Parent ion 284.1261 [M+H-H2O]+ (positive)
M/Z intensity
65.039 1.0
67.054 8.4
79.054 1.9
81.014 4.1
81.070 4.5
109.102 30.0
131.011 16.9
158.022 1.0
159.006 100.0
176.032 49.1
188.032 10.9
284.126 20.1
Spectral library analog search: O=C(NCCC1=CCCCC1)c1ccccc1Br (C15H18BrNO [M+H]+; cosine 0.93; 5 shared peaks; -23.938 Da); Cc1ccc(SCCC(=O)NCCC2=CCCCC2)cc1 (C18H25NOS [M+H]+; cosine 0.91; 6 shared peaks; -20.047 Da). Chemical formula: C15H18F3NO2. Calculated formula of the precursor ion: C15H17F3NO+. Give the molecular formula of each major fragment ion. 176.032 C7H5F3NO+, 159.006 C7H2F3O+, 109.102 C8H13+. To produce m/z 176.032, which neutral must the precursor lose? C8H12. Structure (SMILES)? c1(F)cc(F)cc(F)c1C(=O)NCC1(C)CCCCC1O. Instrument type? Bruker timsTOF Pro 2. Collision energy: stepped 20/40/60 eV. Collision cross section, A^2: 157.2.
